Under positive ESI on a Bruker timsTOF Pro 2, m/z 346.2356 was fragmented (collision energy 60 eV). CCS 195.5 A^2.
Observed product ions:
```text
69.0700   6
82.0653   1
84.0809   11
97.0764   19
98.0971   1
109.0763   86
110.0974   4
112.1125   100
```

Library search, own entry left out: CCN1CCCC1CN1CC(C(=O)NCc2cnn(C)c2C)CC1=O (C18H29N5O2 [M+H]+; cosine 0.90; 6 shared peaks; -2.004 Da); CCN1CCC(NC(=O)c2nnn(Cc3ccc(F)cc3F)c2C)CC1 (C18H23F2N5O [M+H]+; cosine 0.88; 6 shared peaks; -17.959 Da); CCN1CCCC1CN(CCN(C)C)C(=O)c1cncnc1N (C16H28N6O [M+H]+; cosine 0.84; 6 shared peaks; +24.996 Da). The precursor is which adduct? [M+H]+. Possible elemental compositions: C17H27N7O (+1.8 ppm), C16H31F4NO2 (-2.2 ppm), C22H29F2N (+4.4 ppm), C12H27F4N7 (+5.6 ppm), C14H31N7OS (-8.0 ppm); 17 CHNOPSFCl formulas within 10 ppm. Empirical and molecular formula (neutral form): C17H27N7O. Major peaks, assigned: 112.1125 C7H14N+, 109.0763 C6H9N2+, 97.0764 C5H9N2+, 84.0809 C5H10N+, 69.0700 C5H9+. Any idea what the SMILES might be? Cc1c(CNC(=O)Nc2cnn(CCN3CCCCC3)c2)cnn1C.
